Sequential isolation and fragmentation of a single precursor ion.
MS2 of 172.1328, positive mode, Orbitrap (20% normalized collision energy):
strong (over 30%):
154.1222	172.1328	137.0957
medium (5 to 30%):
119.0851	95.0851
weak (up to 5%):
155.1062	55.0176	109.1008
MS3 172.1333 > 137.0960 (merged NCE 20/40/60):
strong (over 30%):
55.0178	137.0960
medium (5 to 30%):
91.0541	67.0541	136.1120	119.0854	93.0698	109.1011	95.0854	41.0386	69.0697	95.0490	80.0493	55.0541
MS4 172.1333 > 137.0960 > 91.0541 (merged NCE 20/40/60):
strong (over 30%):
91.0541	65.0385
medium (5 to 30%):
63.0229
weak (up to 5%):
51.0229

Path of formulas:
C9H18NO2+ -(H5NO)-> C9H13O+ -(C2H6O)-> C7H7+
ADDUCT	[M+H]+
FORMULA	C9H17NO2
CLASS	Amino acids, peptides, and analogues
SMILES	NCC1(CC(=O)O)CCCCC1
NAME	gabapentin
